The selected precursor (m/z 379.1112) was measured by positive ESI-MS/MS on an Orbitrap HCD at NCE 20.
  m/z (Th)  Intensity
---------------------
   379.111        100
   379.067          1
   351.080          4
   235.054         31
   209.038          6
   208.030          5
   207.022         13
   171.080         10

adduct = [M+H]+
formula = C21H18N2O3S
fragments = 235.054 C11H11N2O2S+; 207.022 C9H7N2O2S+; 171.080 C12H11O+
groups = carboxylic acid, thioether, benzene ring, imidazole
smiles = c1ccc2ccccc2c1OCCSc1nc2ccccc2n1CC(=O)O
